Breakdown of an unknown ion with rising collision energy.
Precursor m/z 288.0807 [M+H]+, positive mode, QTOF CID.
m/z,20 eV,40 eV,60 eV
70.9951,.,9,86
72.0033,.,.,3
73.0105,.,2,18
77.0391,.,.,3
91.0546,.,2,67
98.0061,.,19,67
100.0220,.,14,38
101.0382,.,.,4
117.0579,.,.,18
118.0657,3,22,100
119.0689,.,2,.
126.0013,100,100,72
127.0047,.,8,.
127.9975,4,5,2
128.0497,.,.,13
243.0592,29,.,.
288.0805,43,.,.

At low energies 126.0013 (C5H4NOS+) dominates the spectrum; 118.0657 (C8H8N+) does so at high energies.
Q: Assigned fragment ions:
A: 243.0592 C13H11N2OS+; 128.0497 C9H6N+; 126.0013 C5H4NOS+; 118.0657 C8H8N+; 117.0579 C8H7N+; 100.0220 C4H6NS+; 98.0061 C4H4NS+; 91.0546 C7H7+
Q: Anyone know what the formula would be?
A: C14H13N3O2S
Q: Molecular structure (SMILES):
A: Cc1ncsc1C(=O)N1c2ccccc2CC1C(N)=O
Q: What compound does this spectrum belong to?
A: (2S)-1-(4-methyl-1,3-thiazole-5-carbonyl)-2,3-dihydro-1H-indole-2-carboxamide
